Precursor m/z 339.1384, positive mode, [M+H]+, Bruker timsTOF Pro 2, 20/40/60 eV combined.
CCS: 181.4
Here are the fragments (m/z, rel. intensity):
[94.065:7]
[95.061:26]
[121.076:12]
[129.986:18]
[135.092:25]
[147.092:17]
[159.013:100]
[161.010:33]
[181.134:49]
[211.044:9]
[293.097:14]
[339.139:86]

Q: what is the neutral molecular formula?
C16H20ClFN4O
Best-matching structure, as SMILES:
CCOCC1CN(c2ncc(Cl)cc2F)CC1c1cnn(C)c1
